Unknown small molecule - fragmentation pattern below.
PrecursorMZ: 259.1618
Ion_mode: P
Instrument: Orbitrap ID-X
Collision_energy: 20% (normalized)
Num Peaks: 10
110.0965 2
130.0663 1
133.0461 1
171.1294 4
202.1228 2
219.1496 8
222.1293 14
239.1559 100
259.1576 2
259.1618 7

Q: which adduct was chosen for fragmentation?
[M+H]+
Which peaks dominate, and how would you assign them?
239.1559 C13H20FN2O+, 222.1293 C13H17FNO+, 219.1496 C13H19N2O+
Fragment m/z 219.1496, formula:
C13H19N2O+
Determine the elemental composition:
C13H20F2N2O
Total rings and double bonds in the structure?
4
Elucidated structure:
C1CC2CN(C(=O)C3(C(C)(F)F)CC3)CC2(N)C1
